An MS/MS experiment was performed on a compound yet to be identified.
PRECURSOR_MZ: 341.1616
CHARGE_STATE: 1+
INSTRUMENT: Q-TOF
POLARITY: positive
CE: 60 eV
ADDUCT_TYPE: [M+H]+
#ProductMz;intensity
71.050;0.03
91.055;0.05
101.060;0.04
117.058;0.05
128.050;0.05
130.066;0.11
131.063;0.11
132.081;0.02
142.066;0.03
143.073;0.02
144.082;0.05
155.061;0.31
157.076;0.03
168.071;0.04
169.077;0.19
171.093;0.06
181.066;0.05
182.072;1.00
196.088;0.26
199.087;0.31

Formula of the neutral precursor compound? C18H20N4O3. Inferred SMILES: COC1(c2nnc(-c3cnn(-c4cccc(C)c4)c3C)o2)CCOC1. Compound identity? 2-(3-methoxyoxolan-3-yl)-5-[5-methyl-1-(3-methylphenyl)-1H-pyrazol-4-yl]-1,3,4-oxadiazole.
